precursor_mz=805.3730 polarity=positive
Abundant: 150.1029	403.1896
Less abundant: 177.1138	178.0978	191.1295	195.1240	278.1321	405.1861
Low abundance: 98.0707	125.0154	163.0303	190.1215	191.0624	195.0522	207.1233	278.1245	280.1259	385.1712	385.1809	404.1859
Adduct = [2M+H]+
Formula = C21H27ClN4O2
Diagnostic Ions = 125.0154 = chlorobenzyl
Smiles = Cn1ccc(N2CCCC(NCC3(c4ccc(Cl)cc4)CCOCC3)C2=O)n1
Instrument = Bruker timsTOF Pro 2
Collision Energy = 60 eV
Ccs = 277.3
